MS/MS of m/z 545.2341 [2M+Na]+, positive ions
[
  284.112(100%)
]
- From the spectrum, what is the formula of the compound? C12H15N5O2
- Instrument: Bruker timsTOF Pro 2
- Energy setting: 20 eV
- CCS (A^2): 235.4
